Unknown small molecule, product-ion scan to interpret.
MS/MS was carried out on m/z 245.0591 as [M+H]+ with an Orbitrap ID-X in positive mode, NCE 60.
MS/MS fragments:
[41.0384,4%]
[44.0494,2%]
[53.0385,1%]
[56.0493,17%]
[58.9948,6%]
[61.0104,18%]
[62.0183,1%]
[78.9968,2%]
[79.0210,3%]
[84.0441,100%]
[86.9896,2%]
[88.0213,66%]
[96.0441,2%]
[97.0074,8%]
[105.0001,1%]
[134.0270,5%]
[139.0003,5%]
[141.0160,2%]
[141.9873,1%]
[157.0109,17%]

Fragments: 134.0270 C4H8NO2S+, 88.0213 C3H6NS+, 84.0441 C4H6NO+, 61.0104 C2H5S+, 58.9948 C2H3S+, 56.0493 C3H6N+, 41.0384 C3H5+
Formula: C9H12N2O4S
Smiles: O=C1CCC(C(=O)N2CSCC2C(=O)O)N1
Name: Pidotimod
